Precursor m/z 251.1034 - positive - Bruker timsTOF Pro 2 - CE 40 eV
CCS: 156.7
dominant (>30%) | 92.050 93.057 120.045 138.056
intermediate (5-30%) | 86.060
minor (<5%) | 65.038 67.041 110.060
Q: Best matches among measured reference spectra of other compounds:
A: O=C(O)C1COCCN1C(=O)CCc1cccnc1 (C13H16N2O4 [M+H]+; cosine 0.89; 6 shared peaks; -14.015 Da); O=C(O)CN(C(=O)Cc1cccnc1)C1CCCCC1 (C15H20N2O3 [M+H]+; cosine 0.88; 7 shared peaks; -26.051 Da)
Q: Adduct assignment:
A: [M+H]+
Q: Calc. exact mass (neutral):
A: 250.0954
Q: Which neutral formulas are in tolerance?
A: C12H14N2O4 (+3.1 ppm), C10H11FN6O (-6.9 ppm), C12H14F4O (-7.8 ppm); 15 CHNOPSFCl formulas within 10 ppm
Q: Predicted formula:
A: C12H14N2O4
Q: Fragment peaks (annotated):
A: 138.056 C7H8NO2+, 120.045 C7H6NO+, 93.057 C6H7N+, 92.050 C6H6N+, 86.060 C4H8NO+
Q: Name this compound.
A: 4-[2-(pyridin-3-yl)acetyl]morpholine-3-carboxylic acid
Q: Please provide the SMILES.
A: O=C(O)C1COCCN1C(=O)Cc1cccnc1
